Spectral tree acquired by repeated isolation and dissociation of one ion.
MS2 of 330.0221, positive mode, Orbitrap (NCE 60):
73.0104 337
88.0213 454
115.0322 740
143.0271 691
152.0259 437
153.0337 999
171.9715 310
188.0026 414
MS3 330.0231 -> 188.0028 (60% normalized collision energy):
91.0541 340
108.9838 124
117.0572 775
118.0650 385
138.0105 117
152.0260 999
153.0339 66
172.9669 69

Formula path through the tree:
C13H14Cl2N3OS+ -(C5H6N2OS)-> C8H8Cl2N+
ADDUCT: [M+H]+
FORMULA: C13H13Cl2N3OS
SMILES: O=C1CSC(N2CCN(c3ccc(Cl)c(Cl)c3)CC2)=N1
